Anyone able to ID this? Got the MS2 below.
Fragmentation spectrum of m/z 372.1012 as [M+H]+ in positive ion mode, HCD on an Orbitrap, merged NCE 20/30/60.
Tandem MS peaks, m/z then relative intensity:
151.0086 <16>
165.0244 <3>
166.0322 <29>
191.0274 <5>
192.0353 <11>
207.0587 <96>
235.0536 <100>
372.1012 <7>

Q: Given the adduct [M+H]+, what is the neutral mass? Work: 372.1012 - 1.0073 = 371.0939 Da.
67 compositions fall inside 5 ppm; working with C18H17N3O4S (-0.1 ppm; RDBE 12).
Fragment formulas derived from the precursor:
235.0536 C11H11N2O2S+, loss of C7H7NO2
207.0587 C10H11N2OS+, loss of C8H7NO3
192.0353 C9H8N2OS+, loss of C9H10NO3
191.0274 C9H7N2OS+, loss of C9H11NO3
166.0322 C8H8NOS+, loss of C10H10N2O3
151.0086 C7H5NOS+, loss of C11H13N2O3
Fragment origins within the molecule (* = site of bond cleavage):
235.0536 *C(=O)CN(C)c1nc2c(OC)cccc2s1
207.0587 *CN(C)c1nc2c(OC)cccc2s1
192.0353 *N(C)c1nc2c(OC)cccc2s1
191.0274 *N(C)c1nc2c(OC)cccc2s1
Structure: COc1cccc2sc(N(C)CC(=O)Nc3ccc4c(c3)OCO4)nc12 (C18H17N3O4S).
